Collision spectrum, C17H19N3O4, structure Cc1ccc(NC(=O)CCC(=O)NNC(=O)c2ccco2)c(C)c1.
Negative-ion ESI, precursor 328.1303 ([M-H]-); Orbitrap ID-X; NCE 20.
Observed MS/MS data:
125.0346 (1000)
207.0395 (737)
202.0858 (722)
328.1282 (342)
98.0239 (105)
120.0808 (38)
57.0087 (30)
